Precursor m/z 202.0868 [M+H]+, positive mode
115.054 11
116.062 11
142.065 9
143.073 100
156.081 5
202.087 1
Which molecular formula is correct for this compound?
C12H11NO2
What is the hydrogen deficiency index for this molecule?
8
What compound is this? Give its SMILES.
C(=O)(O)CCc1cncc2ccccc12
Which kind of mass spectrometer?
Orbitrap ID-X
Energy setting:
NCE 60%
